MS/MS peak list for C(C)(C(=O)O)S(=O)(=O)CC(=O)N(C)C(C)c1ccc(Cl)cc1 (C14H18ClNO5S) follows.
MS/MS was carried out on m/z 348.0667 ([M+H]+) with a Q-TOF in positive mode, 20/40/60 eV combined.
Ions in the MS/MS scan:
strong (>30%): 103.055 139.032 192.033
medium (5-30%): 77.039 136.008 150.023 210.043
